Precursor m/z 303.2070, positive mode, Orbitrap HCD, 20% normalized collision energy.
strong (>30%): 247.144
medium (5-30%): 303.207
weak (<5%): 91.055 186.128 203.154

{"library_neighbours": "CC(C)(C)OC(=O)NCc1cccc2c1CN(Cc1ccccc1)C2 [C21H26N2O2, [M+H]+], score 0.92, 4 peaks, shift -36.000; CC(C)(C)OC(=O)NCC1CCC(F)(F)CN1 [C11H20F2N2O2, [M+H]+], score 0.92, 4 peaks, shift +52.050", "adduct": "[M+H]+", "formula": "C18H26N2O2", "neutral_losses": "C4H8 (butene) to 247.144", "smiles": "CC(C)(C)OC(=O)NC1CN(Cc2ccccc2)CC12CC2"}
